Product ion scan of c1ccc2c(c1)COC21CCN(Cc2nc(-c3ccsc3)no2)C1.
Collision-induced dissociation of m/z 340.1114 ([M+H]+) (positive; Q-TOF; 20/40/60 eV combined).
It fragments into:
188.1088|100
160.0770|14 C10H10NO+
132.0818|12 C9H10N+
145.0661|10 C10H9O+
119.0500|6 C8H7O+
117.0708|6 C9H9+
105.0707|4 C8H9+
340.1121|3 C18H18N3O2S+
115.0552|3 C9H7+
91.0548|3 C7H7+
